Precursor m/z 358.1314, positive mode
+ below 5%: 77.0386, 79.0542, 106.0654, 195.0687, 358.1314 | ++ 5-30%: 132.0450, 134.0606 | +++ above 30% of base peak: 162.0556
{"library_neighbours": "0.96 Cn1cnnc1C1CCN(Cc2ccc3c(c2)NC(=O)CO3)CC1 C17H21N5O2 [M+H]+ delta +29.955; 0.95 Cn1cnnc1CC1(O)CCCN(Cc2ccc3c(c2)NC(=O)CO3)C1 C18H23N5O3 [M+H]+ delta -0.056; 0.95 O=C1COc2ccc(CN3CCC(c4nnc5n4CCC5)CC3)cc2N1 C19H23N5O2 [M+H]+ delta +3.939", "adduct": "[M+H]+", "neutral_mass": "357.1244", "candidate_formulas": "C19H20ClN3O2 (-0.8 ppm), C15H15F4N5O (+8.0 ppm), C13H20FN7S2 (+10.0 ppm); 72 CHNOPSFCl formulas within 10 ppm", "formula": "C19H20ClN3O2", "smiles": "c12cc(CN3CCN(c4ccc(Cl)cc4)CC3)ccc1OCC(=O)N2", "instrument": "Bruker timsTOF Pro 2", "collision_energy": "20/40/60 eV combined", "ccs": "194.6"}
